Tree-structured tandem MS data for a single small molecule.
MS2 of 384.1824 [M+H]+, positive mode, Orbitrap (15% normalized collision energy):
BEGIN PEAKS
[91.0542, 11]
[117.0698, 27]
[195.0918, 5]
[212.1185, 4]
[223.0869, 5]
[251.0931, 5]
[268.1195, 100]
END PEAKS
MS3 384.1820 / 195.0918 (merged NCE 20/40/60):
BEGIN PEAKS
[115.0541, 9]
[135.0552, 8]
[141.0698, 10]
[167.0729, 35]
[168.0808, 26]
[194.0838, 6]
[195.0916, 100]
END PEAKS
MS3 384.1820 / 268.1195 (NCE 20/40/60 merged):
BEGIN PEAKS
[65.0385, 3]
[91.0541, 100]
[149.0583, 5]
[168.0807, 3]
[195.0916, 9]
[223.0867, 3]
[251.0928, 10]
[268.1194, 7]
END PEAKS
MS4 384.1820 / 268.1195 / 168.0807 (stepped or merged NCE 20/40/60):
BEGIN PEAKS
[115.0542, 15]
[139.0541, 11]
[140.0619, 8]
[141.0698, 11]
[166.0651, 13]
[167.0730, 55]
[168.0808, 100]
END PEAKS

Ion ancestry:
C23H22N5O+, minus C9H8 gives C14H14N5O+
Best-fit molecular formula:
C23H21N5O
Tentative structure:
O=C(NC1CCc2ccccc21)c1nnn(Cc2ccccc2)c1-n1cccc1
